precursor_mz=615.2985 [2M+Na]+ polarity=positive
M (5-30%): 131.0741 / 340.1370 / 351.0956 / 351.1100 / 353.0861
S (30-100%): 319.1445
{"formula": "C15H21FN2O3", "rdbe": "6", "instrument": "Bruker timsTOF Pro 2", "collision_energy": "40 eV", "ccs": "235.5"}
